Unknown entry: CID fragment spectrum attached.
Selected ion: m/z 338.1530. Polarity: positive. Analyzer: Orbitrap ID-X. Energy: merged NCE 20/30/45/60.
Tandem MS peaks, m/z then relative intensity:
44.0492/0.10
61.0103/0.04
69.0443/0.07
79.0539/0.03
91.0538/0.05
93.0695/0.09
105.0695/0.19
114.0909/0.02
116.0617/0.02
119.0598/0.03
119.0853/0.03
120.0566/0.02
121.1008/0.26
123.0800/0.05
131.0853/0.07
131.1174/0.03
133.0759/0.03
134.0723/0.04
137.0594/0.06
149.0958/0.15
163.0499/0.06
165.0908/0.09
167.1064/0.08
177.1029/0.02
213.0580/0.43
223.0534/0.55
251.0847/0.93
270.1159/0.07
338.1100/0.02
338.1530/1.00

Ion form [M+H]+; neutral M computed as 338.1530 - 1.0073 = 337.1457.
24 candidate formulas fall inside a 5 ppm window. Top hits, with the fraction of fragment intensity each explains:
C16H23N3O3S -0.9 ppm, 99%
C14H17F2N7O -1.6 ppm, 90%
C9H23N9OS2 -2.9 ppm, 90%
C9H20FN9O2S +3.7 ppm, 84%
C16H23N3O3S is favoured by the fragmentation data (-0.9 ppm; RDBE 7).
Fragment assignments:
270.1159 C13H20NO3S+, loss of C3H4N2
213.0580 C10H13O3S+, loss of C6H11N3
149.0958 C10H13O+, loss of C6H11N3O2S
131.0853 C10H11+, loss of C6H13N3O3S
121.1008 C9H13+, loss of C7H11N3O3S
105.0695 C8H9+, loss of C8H15N3O3S
93.0695 C7H9+, loss of C9H15N3O3S
69.0443 C3H5N2+, loss of C13H19NO3S
44.0492 C2H6N+, loss of C14H18N2O3S
Candidate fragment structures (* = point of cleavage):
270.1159 *CCCNS(=O)(=O)c1ccc(OCC)c(C)c1C
213.0580 *S(=O)(=O)c1ccc(OCC)c(C)c1C
149.0958 *c1ccc(OCC)c(C)c1C
105.0695 *c1ccc(*)c(C)c1C
The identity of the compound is CCOc1ccc(S(=O)(=O)NCCCn2ccnc2)c(C)c1C, formula C16H23N3O3S.
